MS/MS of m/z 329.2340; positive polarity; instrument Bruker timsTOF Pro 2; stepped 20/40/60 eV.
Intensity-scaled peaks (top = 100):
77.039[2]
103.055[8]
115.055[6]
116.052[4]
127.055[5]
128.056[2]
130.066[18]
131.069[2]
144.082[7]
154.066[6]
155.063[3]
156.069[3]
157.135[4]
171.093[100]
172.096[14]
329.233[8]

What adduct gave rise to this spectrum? [M+H]+
So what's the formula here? C19H28N4O
Propose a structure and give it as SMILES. CCC(CO)N1CCN(Cc2cn(C)nc2-c2ccccc2)CC1
